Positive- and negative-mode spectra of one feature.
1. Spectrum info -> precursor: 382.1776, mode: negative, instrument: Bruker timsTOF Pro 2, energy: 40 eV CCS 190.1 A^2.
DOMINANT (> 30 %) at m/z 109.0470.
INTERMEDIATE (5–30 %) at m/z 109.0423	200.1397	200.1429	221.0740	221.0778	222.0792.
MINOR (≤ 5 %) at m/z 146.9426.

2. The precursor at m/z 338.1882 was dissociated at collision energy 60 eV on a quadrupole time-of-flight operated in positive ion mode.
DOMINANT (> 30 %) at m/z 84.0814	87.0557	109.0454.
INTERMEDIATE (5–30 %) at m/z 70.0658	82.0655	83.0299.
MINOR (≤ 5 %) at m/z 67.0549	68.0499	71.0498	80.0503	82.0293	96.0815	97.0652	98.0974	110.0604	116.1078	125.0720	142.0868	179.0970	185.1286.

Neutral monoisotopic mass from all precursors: 337.1794 from 382.1776 as [M+HCOO]-, 337.1809 from 338.1882 as [M+H]+.
formula: C17H24FN3O3
fragments: from the [M+HCOO]- precursor, 221.0740 C11H10FN2O2-; 200.1397 C9H18N3O2-; 109.0470 C7H6F-
smiles: COC1CCCN(C(=O)NCCNC(=O)Cc2ccc(F)cc2)C1
